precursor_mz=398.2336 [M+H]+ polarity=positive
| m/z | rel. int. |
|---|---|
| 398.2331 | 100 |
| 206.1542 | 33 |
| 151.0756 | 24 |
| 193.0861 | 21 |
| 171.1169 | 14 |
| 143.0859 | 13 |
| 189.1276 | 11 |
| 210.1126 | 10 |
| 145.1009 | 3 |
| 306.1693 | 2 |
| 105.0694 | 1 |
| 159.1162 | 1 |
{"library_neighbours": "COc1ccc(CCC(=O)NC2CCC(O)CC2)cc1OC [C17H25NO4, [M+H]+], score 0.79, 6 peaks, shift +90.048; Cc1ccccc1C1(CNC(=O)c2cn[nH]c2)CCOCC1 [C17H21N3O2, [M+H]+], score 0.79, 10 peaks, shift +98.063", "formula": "C24H31NO4", "fragments": "206.1542 C13H20NO+, 193.0861 C11H13O3+, 171.1169 C13H15+, 151.0756 C9H11O2+, 143.0859 C11H11+", "groups": "amide, methoxy, benzene ring", "name": "3-(3,4-dimethoxyphenyl)-N-{[4-(4-methylphenyl)oxan-4-yl]methyl}propanamide", "smiles": "COc1ccc(CCC(=O)NCC2(c3ccc(C)cc3)CCOCC2)cc1OC", "instrument": "Bruker timsTOF Pro 2", "collision_energy": "20 eV", "ccs": "197.9"}
